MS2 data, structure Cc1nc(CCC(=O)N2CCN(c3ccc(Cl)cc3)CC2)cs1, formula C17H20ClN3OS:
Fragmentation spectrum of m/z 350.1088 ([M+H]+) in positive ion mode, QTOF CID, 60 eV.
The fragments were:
Large [above 30% of base peak]	85.0106 / 112.0219 [C5H6NS+] / 126.0376 [C6H8NS+]
Medium [5-30%]	70.9950 / 154.0327 [C7H8NOS+]
Small [below 5%]	119.0726 [C8H9N+]
